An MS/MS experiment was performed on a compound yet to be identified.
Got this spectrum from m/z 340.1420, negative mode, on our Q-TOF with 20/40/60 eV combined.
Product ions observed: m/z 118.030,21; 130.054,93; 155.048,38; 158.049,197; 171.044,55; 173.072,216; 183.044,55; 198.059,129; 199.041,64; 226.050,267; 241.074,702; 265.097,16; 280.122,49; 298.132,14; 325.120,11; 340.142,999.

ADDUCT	[M-H]-
FORMULA	C17H19N5O3
SMILES	COc1cccc(-c2cc(-c3nc(C(C)(C)NC(C)=O)no3)[nH]n2)c1
NAME	N-(2-{5-[3-(3-methoxyphenyl)-1H-pyrazol-5-yl]-1,2,4-oxadiazol-3-yl}propan-2-yl)acetamide
